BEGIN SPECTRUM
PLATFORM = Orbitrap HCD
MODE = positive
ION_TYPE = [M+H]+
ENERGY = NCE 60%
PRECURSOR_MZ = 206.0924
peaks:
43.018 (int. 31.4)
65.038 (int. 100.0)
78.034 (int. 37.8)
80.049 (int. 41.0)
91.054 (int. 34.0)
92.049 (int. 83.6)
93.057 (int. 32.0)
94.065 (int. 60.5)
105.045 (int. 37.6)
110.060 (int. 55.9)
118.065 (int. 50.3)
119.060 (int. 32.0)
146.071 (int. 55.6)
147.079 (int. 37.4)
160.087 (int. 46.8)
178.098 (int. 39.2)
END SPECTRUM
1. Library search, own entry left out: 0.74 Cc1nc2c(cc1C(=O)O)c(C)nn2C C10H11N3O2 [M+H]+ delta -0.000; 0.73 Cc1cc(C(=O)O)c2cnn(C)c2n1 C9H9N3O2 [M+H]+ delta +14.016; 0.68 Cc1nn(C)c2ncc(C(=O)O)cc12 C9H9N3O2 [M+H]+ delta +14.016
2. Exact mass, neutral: 205.0851
3. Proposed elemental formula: C10H11N3O2
4. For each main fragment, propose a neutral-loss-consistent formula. 178.098 C9H12N3O+; 160.087 C9H10N3+; 147.079 C8H9N3+; 146.071 C8H8N3+
5. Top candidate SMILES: Cc1cc(C(=O)O)c2c(C)nn(C)c2n1
